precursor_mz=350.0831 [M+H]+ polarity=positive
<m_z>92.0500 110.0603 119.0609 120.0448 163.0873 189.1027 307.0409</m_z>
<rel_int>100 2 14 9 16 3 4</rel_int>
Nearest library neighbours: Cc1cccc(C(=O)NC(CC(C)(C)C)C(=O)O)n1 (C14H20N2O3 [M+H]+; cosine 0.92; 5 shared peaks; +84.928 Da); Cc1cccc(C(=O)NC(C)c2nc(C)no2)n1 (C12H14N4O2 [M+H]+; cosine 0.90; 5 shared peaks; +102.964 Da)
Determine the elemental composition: C17H17Cl2N3O
Precursor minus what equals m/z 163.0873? C8H7Cl2N
Which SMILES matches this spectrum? Cc1cccnc1C(=O)N1CCN(c2ccc(Cl)c(Cl)c2)CC1
MS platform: Bruker timsTOF Pro 2
CE: 40 eV
CCS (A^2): 170.6
